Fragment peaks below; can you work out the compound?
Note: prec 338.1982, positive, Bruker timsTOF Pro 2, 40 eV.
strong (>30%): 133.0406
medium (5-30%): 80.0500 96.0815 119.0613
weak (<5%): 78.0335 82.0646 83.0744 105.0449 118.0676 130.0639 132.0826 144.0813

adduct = [M+H]+
formula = C19H23N5O
name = 4-cyano-N,1-dimethyl-N-{[(2R,3S)-1-methyl-2-(pyridin-3-yl)pyrrolidin-3-yl]methyl}-1H-pyrrole-2-carboxamide
smiles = CN(CC1CCN(C)C1c1cccnc1)C(=O)c1cc(C#N)cn1C
